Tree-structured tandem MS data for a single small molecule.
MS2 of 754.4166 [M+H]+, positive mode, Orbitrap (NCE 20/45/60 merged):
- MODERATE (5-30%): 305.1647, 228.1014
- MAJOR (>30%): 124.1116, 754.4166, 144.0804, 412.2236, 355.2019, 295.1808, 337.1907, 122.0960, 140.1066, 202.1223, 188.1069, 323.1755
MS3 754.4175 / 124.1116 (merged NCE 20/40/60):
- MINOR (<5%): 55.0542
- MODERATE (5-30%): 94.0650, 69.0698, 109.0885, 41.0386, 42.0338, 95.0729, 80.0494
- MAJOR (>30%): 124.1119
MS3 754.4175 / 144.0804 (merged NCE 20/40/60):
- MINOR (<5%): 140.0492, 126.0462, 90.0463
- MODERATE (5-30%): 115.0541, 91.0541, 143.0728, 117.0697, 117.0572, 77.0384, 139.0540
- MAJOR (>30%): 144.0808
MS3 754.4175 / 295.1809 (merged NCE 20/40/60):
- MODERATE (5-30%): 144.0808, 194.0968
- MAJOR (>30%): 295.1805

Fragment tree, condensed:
C43H56N5O7+, minus C35H42N4O7 gives C8H14N+
C43H56N5O7+, minus C24H33N3O6 gives C19H23N2O+
Question: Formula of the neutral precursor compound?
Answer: C43H55N5O7
Question: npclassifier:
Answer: Alkaloids > Tryptophan alkaloids > Aspidosperma-Iboga hybrid type (Vinca alkaloids)
Question: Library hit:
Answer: Desacetylvinblastine amide
Question: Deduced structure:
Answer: CCC1(O)CC2CN(CCc3c([nH]c4ccccc34)C(C(=O)OC)(c3cc4c(cc3OC)N(C)C3C(O)(C(N)=O)C(O)C5(CC)C=CCN6CCC43C65)C2)C1
Question: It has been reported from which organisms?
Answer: Catharanthus roseus
